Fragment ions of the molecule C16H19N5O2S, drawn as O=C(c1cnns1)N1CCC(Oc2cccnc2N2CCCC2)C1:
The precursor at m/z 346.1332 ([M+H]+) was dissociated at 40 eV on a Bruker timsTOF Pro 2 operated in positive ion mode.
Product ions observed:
strong (>30%): 123.0559 [C6H7N2O+] 163.0873 [C9H11N2O+] 165.1029 [C9H13N2O+]
medium (5-30%): 68.0497 [C4H6N+] 70.0653 [C4H8N+] 78.0342 [C5H4N+] 86.9901 112.0221 126.0379 154.0329
weak (<5%): 82.0287 [C4H4NO+] 84.0809 84.9742 92.0497 [C6H6N+] 93.0576 [C6H7N+] 94.0654 [C6H8N+] 111.0562 126.0012 175.0865 [C10H11N2O+] 217.1338 [C13H17N2O+]
CCS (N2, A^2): 175.5
